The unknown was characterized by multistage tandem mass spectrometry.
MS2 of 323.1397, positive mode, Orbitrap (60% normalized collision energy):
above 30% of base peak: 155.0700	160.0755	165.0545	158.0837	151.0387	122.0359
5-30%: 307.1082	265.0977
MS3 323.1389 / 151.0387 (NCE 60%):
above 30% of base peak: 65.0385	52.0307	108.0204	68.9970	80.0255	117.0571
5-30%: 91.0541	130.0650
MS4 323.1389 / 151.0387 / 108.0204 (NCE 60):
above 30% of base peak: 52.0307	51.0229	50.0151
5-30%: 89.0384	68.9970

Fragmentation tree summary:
C19H19N2O3+, minus C11H12N2 gives C8H7O3+, minus C2H3O gives C6H4O2+
Question: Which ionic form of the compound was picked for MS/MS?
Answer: [M+H]+
Question: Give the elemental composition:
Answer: C19H18N2O3
Question: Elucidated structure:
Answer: O(C)c1cc(OC)cc(C(=O)Nc2cccc3nc(C)ccc23)c1
